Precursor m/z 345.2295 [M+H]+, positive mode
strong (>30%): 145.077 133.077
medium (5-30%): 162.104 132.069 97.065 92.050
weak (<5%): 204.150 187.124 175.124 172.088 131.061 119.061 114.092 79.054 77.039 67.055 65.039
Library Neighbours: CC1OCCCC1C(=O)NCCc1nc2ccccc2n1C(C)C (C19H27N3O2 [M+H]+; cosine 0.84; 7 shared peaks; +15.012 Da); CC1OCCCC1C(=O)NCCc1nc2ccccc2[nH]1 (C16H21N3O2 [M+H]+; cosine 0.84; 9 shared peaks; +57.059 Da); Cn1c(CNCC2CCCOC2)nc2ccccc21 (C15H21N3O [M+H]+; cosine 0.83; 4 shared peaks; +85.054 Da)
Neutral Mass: 344.2212
Candidate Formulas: C16H29FN4O3 (-0.4 ppm), C11H30ClFN8O (+2.1 ppm), C19H28N4O2 (+2.9 ppm), C19H36OS2 (+4.3 ppm), C16H32N4O2S (-6.9 ppm); 22 CHNOPSFCl formulas within 10 ppm
Formula: C19H28N4O2
Precursor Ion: C19H29N4O2+
Fragments: 145.077 C9H9N2+, 133.077 C8H9N2+, 132.069 C8H8N2+, 97.065 C6H9O+, 92.050 C6H6N+
Rdbe: 8
Smiles: CC(C)n1c(CCNC(=O)C(N)C2CCOCC2)nc2ccccc21
Name: 2-amino-2-(oxan-4-yl)-N-{2-[1-(propan-2-yl)-1H-1,3-benzodiazol-2-yl]ethyl}acetamide
Instrument: Bruker timsTOF Pro 2
Collision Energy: 60 eV
Ccs: 183.7
